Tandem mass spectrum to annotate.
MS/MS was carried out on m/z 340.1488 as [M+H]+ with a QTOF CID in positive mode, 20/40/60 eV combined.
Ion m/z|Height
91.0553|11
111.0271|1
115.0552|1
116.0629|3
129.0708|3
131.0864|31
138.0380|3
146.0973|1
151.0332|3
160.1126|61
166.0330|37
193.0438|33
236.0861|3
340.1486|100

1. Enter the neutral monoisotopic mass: 339.1405
2. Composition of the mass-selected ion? C19H22N3OS+
3. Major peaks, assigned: 193.0438 C9H9N2OS+, 160.1126 C11H14N+, 131.0864 C10H11+
4. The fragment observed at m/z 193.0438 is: C9H9N2OS+
5. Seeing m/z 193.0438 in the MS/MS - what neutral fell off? C10H13N
6. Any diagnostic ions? 91.0553 = benzyl/tropylium
7. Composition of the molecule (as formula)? C19H21N3OS
8. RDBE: 11
9. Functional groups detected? tertiary amine; benzene ring; thiophene; pyrimidine
10. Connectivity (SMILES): Cc1sc2nc(CN3Cc4ccccc4CC3C)[nH]c(=O)c2c1C
